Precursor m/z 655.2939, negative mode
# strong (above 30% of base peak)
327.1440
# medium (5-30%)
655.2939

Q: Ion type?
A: [2M-H]-
Q: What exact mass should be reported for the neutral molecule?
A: 328.1511
Q: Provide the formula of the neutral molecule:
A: C15H19F3N4O
Q: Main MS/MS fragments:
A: 327.1440 C15H18F3N4O-
Q: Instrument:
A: Bruker timsTOF Pro 2
Q: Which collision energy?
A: 20 eV
Q: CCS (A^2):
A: 239.7
